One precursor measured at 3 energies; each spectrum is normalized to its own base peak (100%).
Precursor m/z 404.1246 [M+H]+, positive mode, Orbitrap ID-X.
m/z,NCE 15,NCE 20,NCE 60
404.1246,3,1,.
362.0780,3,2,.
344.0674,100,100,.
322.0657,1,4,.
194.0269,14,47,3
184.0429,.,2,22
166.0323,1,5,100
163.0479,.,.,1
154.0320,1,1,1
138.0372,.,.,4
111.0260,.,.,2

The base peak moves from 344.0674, C14H13F3N3O2S+, at the lowest energy to 166.0323, C8H8NOS+, at the highest.
{"fragments": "344.0674 C14H13F3N3O2S+; 194.0269 C9H8NO2S+; 184.0429 C8H10NO2S+; 166.0323 C8H8NOS+", "formula": "C17H20F3N3O3S", "smiles": "Cc1sc(NC(=O)Cn2nc(C(F)(F)F)cc2C)c(C(=O)OC(C)C)c1C"}
